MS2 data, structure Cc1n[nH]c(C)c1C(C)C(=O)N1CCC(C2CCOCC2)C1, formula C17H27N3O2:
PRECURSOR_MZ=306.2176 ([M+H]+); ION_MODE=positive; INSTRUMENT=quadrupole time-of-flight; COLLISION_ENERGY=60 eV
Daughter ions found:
mass/charge: 67.0420,68.0495,80.0497,81.0562,82.0653,83.0727,95.0604,96.0807,97.0760,108.0684,109.0754,123.0919
RelativeIntensity: 0.05,0.05,0.04,0.02,0.13,0.06,0.03,0.02,0.03,0.03,0.02,1.00
ion: C4H5N+,C4H6N+,C5H6N+,C5H7N+,C5H8N+,C5H9N+,C5H7N2+,C6H10N+,C5H9N2+,C6H8N2+,C6H9N2+,C7H11N2+
